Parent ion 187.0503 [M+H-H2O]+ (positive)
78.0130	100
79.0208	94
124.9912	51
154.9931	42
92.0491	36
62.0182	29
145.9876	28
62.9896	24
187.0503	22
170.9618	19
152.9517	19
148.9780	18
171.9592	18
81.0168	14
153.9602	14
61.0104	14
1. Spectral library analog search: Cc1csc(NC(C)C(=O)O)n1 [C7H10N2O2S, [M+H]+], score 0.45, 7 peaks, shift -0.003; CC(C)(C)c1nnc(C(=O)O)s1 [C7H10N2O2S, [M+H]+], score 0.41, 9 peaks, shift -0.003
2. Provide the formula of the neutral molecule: C10H8N2O3
3. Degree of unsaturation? 8
4. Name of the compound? 5-oxo-1-phenyl-2,5-dihydro-1H-pyrazole-3-carboxylic acid
5. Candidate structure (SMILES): O=C(O)c1cc(=O)n(-c2ccccc2)[nH]1
6. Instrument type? Orbitrap ID-X
7. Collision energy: NCE 20%
